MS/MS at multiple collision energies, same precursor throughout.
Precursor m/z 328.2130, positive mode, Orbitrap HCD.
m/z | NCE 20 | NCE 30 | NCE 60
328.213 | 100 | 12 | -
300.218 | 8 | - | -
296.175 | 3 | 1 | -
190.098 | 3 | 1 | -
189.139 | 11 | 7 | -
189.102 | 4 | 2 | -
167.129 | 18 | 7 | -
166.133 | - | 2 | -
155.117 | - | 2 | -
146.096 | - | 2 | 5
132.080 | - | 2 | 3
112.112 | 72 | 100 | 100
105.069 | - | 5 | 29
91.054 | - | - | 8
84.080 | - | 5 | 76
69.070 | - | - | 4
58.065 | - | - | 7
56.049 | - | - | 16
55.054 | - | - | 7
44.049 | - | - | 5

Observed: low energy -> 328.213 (C18H26N5O+) base peak; high energy -> 112.112 (C7H14N+) base peak.
ADDUCT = [M+H]+
FORMULA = C18H25N5O
SMILES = CCN1CCCC(NC(=O)c2cn(CCc3ccccc3)nn2)C1
